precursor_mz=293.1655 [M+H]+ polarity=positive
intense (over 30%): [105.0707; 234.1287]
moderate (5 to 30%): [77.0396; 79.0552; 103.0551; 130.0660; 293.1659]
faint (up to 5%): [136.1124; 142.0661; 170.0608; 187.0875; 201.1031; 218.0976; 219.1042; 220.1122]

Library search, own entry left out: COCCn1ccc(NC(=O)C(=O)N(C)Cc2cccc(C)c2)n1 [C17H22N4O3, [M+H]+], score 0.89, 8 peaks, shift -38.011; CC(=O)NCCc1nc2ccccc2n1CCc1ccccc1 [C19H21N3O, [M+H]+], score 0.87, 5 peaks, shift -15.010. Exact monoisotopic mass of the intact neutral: 292.1576. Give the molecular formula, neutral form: C19H20N2O. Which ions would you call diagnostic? 130.0660 = indolylmethyl (quinolinium); 77.0396 = phenyl. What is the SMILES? Cc1ccccc1CN(C)C(=O)Cc1c[nH]c2ccccc12. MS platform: Bruker timsTOF Pro 2. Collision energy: stepped 20/40/60 eV. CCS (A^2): 170.6.
